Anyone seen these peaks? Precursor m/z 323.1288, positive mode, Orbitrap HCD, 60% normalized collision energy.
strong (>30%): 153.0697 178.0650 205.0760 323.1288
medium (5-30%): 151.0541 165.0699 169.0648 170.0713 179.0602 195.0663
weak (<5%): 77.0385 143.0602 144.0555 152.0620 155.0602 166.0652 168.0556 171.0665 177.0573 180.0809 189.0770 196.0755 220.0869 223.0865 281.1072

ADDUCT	[M+H]+
FRAGMENTS	195.0663 C11H7N4+
FORMULA	C21H14N4
RDBE	17
SMILES	c1ccc(-c2nc3nccc(-c4cccc5ccccc45)n3n2)cc1
